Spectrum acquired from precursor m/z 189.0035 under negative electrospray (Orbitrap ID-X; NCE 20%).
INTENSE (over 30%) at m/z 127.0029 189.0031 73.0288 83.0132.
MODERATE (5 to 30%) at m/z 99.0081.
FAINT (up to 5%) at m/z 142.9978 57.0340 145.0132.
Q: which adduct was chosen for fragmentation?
[M-H]-
What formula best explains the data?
C6H6O7
Which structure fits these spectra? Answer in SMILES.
O=C1CC(O)(C(=O)O)C(C(=O)O)O1
Exam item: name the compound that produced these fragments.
Garcinia lactone
